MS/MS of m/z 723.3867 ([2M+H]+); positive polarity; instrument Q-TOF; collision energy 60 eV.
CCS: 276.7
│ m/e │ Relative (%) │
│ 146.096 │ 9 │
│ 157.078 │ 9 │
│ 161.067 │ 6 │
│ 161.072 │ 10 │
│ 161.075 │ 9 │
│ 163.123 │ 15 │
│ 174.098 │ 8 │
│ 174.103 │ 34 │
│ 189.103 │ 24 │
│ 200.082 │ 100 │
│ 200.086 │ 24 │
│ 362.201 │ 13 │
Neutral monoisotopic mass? 361.1903. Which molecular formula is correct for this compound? C21H23N5O. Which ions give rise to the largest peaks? 200.082 C11H10N3O+; 189.103 C11H13N2O+; 174.103 C10H12N3+; 163.123 C10H15N2+; 161.072 C9H9N2O+; 157.078 C10H9N2+; 146.096 C10H12N+. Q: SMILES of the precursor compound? c1ccc(-n2ncc(NC(=O)N3CCC(Nc4ccccc4)C3)c2C)cc1.
